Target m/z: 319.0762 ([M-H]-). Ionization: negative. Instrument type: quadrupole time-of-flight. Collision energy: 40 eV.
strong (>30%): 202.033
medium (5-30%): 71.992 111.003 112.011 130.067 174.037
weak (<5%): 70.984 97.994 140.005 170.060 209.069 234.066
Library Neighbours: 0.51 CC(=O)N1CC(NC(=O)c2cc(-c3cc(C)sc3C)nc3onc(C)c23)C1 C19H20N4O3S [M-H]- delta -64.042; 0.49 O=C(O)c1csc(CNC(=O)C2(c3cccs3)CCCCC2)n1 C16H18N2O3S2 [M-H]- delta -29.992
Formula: C15H16N2O4S
Fragments: 130.067 C9H8N-; 112.011 C4H4N2S-; 111.003 C4H3N2S-
Smiles: COC(C)(C(=O)NCc1nc(C(=O)O)cs1)c1ccccc1
